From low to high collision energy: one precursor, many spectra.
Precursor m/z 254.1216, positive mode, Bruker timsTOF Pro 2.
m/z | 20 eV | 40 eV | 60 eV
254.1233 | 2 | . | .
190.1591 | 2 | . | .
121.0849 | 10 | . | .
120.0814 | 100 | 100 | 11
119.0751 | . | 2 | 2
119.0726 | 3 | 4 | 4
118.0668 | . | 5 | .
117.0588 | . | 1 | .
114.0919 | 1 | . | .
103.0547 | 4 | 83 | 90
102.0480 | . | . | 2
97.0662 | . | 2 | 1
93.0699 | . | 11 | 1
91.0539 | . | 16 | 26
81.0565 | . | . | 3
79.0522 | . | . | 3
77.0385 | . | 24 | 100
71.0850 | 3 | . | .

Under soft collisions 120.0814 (C8H10N+) leads; under hard collisions 77.0385 (C6H5+) leads.
- Adduct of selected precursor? [M+H-NH3]+
- What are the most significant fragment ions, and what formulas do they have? 120.0814 C8H10N+; 103.0547 C8H7+; 93.0699 C7H9+; 91.0539 C7H7+; 77.0385 C6H5+
- Predicted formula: C13H22N2O2S
- Compound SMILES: CCC(C)CS(=O)(=O)NCC(N)c1ccccc1
